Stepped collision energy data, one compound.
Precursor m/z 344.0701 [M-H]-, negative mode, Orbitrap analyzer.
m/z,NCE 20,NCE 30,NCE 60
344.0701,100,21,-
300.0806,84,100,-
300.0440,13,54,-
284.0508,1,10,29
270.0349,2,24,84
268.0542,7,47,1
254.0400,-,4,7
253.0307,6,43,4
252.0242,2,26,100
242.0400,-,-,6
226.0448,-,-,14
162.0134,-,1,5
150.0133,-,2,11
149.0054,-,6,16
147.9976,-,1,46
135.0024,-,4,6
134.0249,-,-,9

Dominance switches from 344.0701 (C16H14N3O4S-) to 252.0242 (C13H6N3OS-) across the collision energy range.
Write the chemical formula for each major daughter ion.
300.0806 C15H14N3O2S-; 300.0440 C14H10N3O3S-; 284.0508 C14H10N3O2S-; 270.0349 C13H8N3O2S-; 268.0542 C14H10N3OS-; 252.0242 C13H6N3OS-; 150.0133 C6H4N3S-; 149.0054 C6H3N3S-
Which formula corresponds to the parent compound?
C16H15N3O4S
Structure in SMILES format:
COc1ccc(CNc2ncnc3c(C(=O)O)csc23)c(OC)c1
